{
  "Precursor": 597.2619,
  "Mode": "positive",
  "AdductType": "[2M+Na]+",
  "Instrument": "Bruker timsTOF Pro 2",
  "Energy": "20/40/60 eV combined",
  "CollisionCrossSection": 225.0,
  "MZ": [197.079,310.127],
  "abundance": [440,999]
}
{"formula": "C13H21NO6", "precursor_ion": "C26H42N2NaO12+", "smiles": "C1COC(COC(C)C(=O)N2CCOCC2C(=O)O)C1", "name": "4-{2-[(oxolan-2-yl)methoxy]propanoyl}morpholine-3-carboxylic acid"}
